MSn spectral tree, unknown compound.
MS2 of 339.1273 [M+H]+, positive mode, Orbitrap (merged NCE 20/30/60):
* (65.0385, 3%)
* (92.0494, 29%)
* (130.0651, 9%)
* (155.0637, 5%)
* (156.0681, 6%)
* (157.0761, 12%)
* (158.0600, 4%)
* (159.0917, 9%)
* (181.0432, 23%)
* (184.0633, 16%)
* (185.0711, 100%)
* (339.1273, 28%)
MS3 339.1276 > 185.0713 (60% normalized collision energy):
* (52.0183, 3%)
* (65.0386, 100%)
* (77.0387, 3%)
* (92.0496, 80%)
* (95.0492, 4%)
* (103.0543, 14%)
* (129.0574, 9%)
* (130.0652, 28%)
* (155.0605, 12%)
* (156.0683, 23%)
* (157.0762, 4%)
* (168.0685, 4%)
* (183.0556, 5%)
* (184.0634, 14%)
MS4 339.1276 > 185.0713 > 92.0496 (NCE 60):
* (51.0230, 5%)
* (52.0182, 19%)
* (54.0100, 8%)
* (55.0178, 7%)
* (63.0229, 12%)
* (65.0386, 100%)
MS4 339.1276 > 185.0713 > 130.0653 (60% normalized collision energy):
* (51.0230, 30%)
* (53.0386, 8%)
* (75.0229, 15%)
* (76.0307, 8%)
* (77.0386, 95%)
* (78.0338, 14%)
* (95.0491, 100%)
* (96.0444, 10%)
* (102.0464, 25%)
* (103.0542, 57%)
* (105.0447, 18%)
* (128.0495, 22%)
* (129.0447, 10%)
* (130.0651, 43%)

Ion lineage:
C18H19N4OS+ -(C7H10N2S)-> C11H9N2O+ -(C5H3NO)-> C6H6N+
C18H19N4OS+ -(C7H10N2S)-> C11H9N2O+ -(C2HNO)-> C9H8N+
Formula: C18H18N4OS
Smiles: c1ccc(C(=O)Nc2nc3c(s2)CCCC3)n1Cc1ccncc1
